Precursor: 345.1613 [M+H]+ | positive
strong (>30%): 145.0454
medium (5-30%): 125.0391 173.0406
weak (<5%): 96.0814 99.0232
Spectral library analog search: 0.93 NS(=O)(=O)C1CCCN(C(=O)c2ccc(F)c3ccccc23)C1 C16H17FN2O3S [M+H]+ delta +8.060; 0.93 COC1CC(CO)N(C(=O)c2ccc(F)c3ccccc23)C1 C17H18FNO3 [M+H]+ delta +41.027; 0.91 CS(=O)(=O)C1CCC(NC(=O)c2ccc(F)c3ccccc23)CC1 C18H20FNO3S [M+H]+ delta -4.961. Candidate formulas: C13H29ClN2O4S (+1.1 ppm), C19H21FN2O3 (+1.2 ppm), C14H24F4N2OS (-1.5 ppm), C15H20N8S (+2.5 ppm), C19H24N2O2S (-5.3 ppm); 60 CHNOPSFCl formulas within 10 ppm. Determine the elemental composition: C19H21FN2O3. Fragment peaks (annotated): 173.0406 C11H6FO+, 145.0454 C10H6F+, 125.0391 C10H5+, 96.0814 C6H10N+. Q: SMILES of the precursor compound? CNC(=O)CC1(O)CCCN(C(=O)c2ccc(F)c3ccccc23)C1. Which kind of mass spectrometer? Bruker timsTOF Pro 2. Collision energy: 60 eV. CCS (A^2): 178.8.
